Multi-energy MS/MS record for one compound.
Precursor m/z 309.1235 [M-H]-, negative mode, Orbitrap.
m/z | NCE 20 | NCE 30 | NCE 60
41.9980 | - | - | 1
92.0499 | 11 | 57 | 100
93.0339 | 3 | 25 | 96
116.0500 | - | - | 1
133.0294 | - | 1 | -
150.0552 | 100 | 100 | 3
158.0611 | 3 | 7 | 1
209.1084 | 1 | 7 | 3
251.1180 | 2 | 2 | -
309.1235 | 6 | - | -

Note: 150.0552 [C8H8NO2-] is the top peak at low CE, replaced by 92.0499 [C6H6N-] once the energy is high.
Molecular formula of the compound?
C18H18N2O3
SMILES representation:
O=C(COc1ccccc1)NC1CC(=O)N(c2ccccc2)C1
Substance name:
N-(5-oxo-1-phenylpyrrolidin-3-yl)-2-phenoxyacetamide
